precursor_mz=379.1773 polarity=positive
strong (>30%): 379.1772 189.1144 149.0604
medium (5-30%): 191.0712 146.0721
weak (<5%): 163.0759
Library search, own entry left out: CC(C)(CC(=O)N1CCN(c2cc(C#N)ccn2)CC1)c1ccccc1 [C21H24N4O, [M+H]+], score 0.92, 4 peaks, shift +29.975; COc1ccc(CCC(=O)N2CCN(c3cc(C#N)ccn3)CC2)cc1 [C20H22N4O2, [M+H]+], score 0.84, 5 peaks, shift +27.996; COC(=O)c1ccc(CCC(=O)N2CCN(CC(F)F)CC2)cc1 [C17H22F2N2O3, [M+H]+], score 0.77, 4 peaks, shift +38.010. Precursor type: [M+H]+. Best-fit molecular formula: C21H22N4O3. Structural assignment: N#Cc1ccnc(N2CCN(C(=O)CCc3ccc4c(c3)OCCO4)CC2)c1. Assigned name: 2-{4-[3-(2,3-dihydro-1,4-benzodioxin-6-yl)propanoyl]piperazin-1-yl}pyridine-4-carbonitrile. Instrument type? Bruker timsTOF Pro 2. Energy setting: 20 eV. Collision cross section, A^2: 184.9.
